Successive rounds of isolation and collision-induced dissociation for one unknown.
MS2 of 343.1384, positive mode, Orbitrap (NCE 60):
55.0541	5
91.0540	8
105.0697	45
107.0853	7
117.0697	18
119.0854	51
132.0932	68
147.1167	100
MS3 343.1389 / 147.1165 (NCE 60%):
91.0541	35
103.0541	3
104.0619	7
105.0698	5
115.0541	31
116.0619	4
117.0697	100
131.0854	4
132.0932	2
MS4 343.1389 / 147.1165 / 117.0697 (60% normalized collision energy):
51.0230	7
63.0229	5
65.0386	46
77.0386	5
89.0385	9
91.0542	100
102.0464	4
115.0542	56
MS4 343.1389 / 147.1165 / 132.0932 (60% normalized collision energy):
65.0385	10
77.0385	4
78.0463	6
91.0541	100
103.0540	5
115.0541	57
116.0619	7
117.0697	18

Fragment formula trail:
C18H20FN4S+, minus C7H5FN4S gives C11H15+, minus C2H6 gives C9H9+
C18H20FN4S+, minus C7H5FN4S gives C11H15+, minus CH3 gives C10H12+
1. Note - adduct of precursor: [M+H]+
2. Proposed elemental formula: C18H19FN4S
3. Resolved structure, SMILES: CC(C)(C)c1ccc(CSc2nnnn2-c2ccccc2F)cc1
